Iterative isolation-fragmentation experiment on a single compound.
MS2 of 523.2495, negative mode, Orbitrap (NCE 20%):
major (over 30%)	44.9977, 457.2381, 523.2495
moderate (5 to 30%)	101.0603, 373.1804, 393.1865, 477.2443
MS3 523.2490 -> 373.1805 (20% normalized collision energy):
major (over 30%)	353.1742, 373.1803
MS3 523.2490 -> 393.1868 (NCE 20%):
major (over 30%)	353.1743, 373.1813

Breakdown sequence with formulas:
C28H37F2O7- -(C3H11FO4)-> C25H26FO3-
Q: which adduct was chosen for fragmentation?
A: [M+HCOO]-
Q: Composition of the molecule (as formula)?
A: C27H36F2O5
Q: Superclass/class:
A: Lipids and lipid-like molecules > Steroids and steroid derivatives > Pregnane steroids
Q: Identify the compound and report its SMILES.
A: CCCCC(=O)OCC(=O)C1C(C)CC2C3CC(F)C4=CC(=O)C=CC4(C)C3(F)C(O)CC21C
Q: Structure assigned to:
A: diflucortolone valerate
